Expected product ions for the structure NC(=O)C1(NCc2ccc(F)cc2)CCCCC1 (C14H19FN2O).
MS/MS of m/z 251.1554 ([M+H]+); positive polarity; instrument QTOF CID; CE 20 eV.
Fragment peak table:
abundant: m/z 206.134 [C13H17FN+] 109.045 [C7H6F+]
less abundant: m/z 251.156 [C14H20FN2O+]
low abundance: m/z 98.097 [C6H12N+]
CCS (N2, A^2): 157.7
